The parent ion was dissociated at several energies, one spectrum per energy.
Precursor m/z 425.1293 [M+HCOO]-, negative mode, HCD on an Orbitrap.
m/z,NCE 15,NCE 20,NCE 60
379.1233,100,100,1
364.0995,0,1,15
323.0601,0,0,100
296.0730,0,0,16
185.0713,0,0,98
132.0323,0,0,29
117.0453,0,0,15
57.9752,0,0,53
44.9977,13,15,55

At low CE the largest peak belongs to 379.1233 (C20H19N4O2S-); by high CE, 323.0601 (C16H11N4O2S-) is largest.
Q: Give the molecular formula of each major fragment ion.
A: 379.1233 C20H19N4O2S-, 323.0601 C16H11N4O2S-
Q: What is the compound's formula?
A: C20H20N4O2S
Q: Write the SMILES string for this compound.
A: COc1ccc(N(C)c2nnc(-c3ccc(NC(=O)C4CC4)cc3)s2)cc1
